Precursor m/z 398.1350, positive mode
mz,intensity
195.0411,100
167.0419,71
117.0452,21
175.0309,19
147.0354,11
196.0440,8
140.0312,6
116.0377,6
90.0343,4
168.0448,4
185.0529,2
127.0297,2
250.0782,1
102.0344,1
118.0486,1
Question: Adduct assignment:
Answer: [M+H]+
Question: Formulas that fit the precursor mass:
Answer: C12H27Cl2F2N5OS (-1.1 ppm), C18H21F2N3O3S (+1.4 ppm), C10H17F6N7O3 (-5.0 ppm), C11H26F2N3O6PS (+7.4 ppm), C12H26F2NO9P (-9.1 ppm); 142 CHNOPSFCl formulas within 10 ppm
Question: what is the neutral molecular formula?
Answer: C18H21F2N3O3S
Question: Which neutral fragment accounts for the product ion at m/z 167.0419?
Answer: C10H17NO3S
Question: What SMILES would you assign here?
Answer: O=S1(=O)CCN(C(=O)c2ccc3[nH]c(C(F)F)nc3c2)CC12CCCCC2
Question: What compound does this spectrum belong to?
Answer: 4-[2-(difluoromethyl)-1H-1,3-benzodiazole-5-carbonyl]-1lambda6-thia-4-azaspiro[5.5]undecane-1,1-dione
Question: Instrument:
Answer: Bruker timsTOF Pro 2
Question: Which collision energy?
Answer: 60 eV
Question: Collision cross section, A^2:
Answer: 192.4
